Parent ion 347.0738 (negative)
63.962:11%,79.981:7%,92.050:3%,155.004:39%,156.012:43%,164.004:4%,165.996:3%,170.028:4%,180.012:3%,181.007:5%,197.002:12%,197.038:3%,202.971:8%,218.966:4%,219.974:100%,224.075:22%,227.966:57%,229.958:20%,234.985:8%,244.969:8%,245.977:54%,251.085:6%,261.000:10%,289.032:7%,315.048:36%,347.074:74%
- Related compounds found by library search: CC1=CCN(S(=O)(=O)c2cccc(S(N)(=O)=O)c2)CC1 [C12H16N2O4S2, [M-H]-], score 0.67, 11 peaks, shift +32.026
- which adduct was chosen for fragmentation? [M-H]-
- Formula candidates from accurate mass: C18H14F2O5 (+0.4 ppm), C13H20N2O5S2 (-0.8 ppm), C12H15F2N4O4P (+3.4 ppm); 57 CHNOPSFCl formulas within 5 ppm
- What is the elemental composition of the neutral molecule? C13H20N2O5S2
- Write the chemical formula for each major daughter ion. 245.977 C7H6N2O4S2-, 227.966 C7H4N2O3S2-, 219.974 C6H6NO4S2-, 156.012 C6H6NO2S-, 155.004 C6H5NO2S-
- Translate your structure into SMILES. COC1CC(NS(=O)(=O)c2cccc(S(N)(=O)=O)c2)C1(C)C
- Instrument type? Orbitrap ID-X
- Energy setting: NCE 30
